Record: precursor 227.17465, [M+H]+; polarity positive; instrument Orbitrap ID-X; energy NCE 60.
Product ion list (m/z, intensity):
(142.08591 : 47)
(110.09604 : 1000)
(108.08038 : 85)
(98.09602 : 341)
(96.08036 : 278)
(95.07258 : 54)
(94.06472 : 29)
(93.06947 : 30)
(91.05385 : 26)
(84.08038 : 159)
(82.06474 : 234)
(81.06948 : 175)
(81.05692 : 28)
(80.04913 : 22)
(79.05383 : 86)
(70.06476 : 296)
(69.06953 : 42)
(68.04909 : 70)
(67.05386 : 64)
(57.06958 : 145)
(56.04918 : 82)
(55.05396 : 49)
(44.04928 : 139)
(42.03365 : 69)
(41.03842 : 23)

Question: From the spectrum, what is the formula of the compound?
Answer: C12H22N2O2
Question: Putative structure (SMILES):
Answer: CC(C)(C)OC(=O)N1CCCC2(CNC2)C1
